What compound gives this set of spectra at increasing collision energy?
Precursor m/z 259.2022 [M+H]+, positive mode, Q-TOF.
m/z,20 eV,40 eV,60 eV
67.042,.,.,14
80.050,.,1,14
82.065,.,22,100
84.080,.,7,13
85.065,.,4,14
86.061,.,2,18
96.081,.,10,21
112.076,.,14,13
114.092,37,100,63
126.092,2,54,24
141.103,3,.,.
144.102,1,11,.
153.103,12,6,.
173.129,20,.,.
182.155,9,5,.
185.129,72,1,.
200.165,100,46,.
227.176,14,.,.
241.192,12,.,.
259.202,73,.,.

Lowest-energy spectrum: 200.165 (C11H22NO2+) on top. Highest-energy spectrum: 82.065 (C5H8N+) on top.
- Annotate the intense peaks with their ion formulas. 241.192 C13H25N2O2+; 227.176 C12H23N2O2+; 200.165 C11H22NO2+; 185.129 C9H17N2O2+; 173.129 C8H17N2O2+; 153.103 C8H13N2O+; 144.102 C7H14NO2+; 126.092 C7H12NO+
- What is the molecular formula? C13H26N2O3
- Structure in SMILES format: CNC(=O)C1(COC)CCCN1CCC(C)(C)O
